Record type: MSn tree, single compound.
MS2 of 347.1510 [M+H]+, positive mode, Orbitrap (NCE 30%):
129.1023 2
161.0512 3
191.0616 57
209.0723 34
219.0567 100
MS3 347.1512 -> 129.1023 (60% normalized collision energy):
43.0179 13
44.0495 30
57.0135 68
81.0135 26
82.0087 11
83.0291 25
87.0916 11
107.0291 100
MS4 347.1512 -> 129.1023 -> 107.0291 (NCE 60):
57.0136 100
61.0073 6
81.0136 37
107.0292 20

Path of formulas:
C17H20FN4O3+ -(C11H7FN2O2)-> C6H13N2O+
Predicted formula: C17H19FN4O3. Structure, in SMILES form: CC(=O)N1CCN(C(=O)Cn2cnc3cc(F)c(C)cc3c2=O)CC1.
